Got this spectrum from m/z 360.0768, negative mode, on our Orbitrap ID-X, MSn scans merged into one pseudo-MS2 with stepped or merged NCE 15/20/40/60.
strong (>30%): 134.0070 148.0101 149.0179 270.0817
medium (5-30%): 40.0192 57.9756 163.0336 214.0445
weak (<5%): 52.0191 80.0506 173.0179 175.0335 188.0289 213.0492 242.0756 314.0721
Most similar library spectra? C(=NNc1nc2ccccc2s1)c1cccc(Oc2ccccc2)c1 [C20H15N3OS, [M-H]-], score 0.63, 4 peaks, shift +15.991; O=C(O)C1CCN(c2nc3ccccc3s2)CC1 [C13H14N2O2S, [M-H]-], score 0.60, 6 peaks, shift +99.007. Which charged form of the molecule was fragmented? [M+HCOO]-. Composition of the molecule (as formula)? C14H13N5O2S. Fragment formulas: 270.0817 C13H12N5S-; 163.0336 C8H7N2S-; 149.0179 C7H5N2S-; 148.0101 C7H4N2S-; 134.0070 C7H4NS-; 40.0192 C2H2N-. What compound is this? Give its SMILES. c12ccccc1sc(N1CCC(n3cc(C(=O)O)nn3)C1)n2.
